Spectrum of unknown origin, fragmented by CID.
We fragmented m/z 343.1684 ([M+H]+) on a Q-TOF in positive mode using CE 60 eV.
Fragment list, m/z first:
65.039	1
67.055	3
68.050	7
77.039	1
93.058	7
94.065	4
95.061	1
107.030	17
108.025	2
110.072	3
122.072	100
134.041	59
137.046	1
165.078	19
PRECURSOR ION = C17H20FN6O+
FRAGMENTS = 165.078 C7H9N4O+; 134.041 C8H5FN+; 107.030 C7H4F+; 68.050 C4H6N+
FORMULA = C17H19FN6O
GROUPS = nitrile, urea, benzene ring, aryl fluoride
SMILES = CCN(Cc1ccc(C#N)cc1F)C(=O)NCc1nnc2n1CCC2
NAME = 1-[(4-cyano-2-fluorophenyl)methyl]-1-ethyl-3-({5H,6H,7H-pyrrolo[2,1-c][1,2,4]triazol-3-yl}methyl)urea
